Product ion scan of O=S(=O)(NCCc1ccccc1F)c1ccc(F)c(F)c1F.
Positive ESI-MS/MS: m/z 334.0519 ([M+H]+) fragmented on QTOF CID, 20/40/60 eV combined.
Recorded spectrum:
123.0608 100 C8H8F+
103.0547 79 C8H7+
77.0391 23 C6H5+
105.0348 12
91.0545 10 C7H7+
CCS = 175.9
